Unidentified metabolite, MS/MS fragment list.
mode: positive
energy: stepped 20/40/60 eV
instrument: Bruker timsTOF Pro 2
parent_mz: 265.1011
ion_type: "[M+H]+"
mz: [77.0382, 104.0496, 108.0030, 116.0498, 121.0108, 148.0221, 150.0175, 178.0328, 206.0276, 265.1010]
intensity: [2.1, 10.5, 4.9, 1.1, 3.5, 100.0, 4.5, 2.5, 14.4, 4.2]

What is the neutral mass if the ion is [M+H]+? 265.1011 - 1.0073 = 264.0938 Da.
A 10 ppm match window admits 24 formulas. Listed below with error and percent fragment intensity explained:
C11H10F2N6 +1.2 ppm, 20%
C7H15F3N2O5 +2.0 ppm, 81%
C13H16N2O2S +2.2 ppm, 95%
C5H12F4N6O2 -7.4 ppm, 12%
Fragments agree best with C13H16N2O2S, which has 7 rings plus double bonds and a +2.2 ppm error.
The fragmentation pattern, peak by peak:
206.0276 C10H8NO2S+, loss of C3H9N
148.0221 C8H6NS+, loss of C5H11NO2
Structural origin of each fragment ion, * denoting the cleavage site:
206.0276 *C(=O)COCc1nc2ccccc2s1
148.0221 *Cc1nc2ccccc2s1
Taken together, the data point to CC(C)NC(=O)COCc1nc2ccccc2s1 (C13H16N2O2S).
